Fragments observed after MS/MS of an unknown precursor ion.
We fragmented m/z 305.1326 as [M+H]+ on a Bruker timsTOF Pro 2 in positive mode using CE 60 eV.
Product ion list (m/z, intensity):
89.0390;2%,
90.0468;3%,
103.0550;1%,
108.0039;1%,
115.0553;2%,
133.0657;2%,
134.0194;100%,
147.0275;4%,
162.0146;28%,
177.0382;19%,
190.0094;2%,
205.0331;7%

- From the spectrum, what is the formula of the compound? C16H20N2O2S
- What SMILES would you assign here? COc1ccc2sc(C(=O)N3CCC(N)CC3)c(C)c2c1
